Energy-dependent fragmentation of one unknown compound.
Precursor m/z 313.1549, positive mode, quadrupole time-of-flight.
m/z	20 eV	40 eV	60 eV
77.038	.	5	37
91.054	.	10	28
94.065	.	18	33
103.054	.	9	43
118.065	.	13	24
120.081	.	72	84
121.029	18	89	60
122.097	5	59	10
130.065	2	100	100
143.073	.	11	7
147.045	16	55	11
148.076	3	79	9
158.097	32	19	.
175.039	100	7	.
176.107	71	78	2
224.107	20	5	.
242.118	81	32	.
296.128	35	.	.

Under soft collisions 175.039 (C10H7O3+) leads; under hard collisions 130.065 (C9H8N+) leads.
Q: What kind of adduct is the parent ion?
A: [M+H]+
Q: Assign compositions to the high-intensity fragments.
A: 296.128 C18H18NO3+; 242.118 C15H16NO2+; 224.107 C15H14NO+; 176.107 C11H14NO+; 175.039 C10H7O3+; 158.097 C11H12N+; 148.076 C9H10NO+; 147.045 C9H7O2+
Q: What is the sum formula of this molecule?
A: C18H20N2O3
Q: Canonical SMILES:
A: CCc1ccccc1NC(=O)CCOc1ccccc1C(N)=O
